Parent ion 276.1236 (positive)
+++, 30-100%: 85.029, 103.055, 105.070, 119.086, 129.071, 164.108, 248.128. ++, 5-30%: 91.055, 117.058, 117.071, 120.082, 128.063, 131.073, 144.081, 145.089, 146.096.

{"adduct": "[M+H]+", "formula": "C15H17NO4", "precursor_ion": "C15H18NO4+", "fragments": "105.070 C8H9+; 103.055 C8H7+; 85.029 C4H5O2+", "diagnostic_ions": "91.055 = benzyl/tropylium", "groups": "carboxylic acid; amide; benzene ring; morpholine", "smiles": "O=C(O)CC1CN(C(=O)C2Cc3ccccc32)CCO1", "instrument": "Bruker timsTOF Pro 2", "collision_energy": "40 eV", "ccs": "161.9"}
